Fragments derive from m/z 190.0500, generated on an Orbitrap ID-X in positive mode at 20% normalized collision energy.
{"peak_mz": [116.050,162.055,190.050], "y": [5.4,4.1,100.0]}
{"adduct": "[M+H]+", "candidate_formulas": "C10H7NO3 (+0.7 ppm), C8H9F2NS (+1.8 ppm), C5H10F3NOS (-4.2 ppm)", "formula": "C10H7NO3", "fragments": "162.055 C9H8NO2+, 116.050 C8H6N+", "smiles": "O=C(O)c1coc(-c2ccccc2)n1"}
